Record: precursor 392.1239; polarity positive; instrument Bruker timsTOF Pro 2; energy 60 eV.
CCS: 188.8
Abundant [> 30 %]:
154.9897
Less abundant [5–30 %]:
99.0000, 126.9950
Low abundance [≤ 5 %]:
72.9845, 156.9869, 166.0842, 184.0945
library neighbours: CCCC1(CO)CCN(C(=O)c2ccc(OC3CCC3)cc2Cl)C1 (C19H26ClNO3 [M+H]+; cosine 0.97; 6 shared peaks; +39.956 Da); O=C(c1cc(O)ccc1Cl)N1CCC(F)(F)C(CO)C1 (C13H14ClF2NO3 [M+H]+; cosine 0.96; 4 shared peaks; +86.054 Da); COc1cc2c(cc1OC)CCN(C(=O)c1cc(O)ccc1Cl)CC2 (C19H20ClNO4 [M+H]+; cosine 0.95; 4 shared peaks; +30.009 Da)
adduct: [M+H]+
neutral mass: 391.1162
formula: C18H21ClF3NO3
fragments: 154.9897 C7H4ClO2+; 126.9950 C6H4ClO+; 99.0000 C5H4Cl+
groups: amide, alcohol, benzene ring, trifluoromethyl, aryl chloride
smiles: O=C(c1ccc(OC2CCC2)cc1Cl)N1CCCC(O)(C(F)(F)F)CC1
